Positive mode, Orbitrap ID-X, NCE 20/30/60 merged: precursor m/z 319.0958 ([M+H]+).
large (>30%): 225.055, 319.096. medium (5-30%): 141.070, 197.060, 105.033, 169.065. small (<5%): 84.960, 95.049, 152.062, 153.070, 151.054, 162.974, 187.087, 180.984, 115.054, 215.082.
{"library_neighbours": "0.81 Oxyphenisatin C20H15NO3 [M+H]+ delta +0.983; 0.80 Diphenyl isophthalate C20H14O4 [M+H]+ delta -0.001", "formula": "C20H14O4", "fragments": "225.055 C14H9O3+, 197.060 C13H9O2+, 169.065 C12H9O+, 153.070 C12H9+, 152.062 C12H8+, 151.054 C12H7+, 105.033 C7H5O+, 95.049 C6H7O+", "rdbe": "14", "class": "Organoheterocyclic compounds > Benzofurans > Benzofuranones", "smiles": "c1cc(C2(c3ccc(O)cc3)OC(=O)c3ccccc32)ccc1O", "name": "phenolphthalein"}
